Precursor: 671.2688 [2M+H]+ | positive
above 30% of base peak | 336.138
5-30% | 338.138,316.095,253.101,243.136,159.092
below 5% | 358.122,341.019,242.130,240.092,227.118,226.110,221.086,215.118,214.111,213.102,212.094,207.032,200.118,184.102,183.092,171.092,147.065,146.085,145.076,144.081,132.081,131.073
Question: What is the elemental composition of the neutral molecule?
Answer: C16H21N3O3S
Question: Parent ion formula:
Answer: C32H43N6O6S2+
Question: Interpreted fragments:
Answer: 336.138 C16H22N3O3S+, 227.118 C14H15N2O+, 200.118 C12H14N3+, 159.092 C10H11N2+, 146.085 C9H10N2+, 132.081 C9H10N+
Question: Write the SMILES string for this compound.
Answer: CCS(=O)(=O)N1CCc2c(cccc2NCc2cc(C)on2)C1
Question: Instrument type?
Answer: Bruker timsTOF Pro 2
Question: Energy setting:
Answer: 20/40/60 eV combined
Question: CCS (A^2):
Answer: 239.6
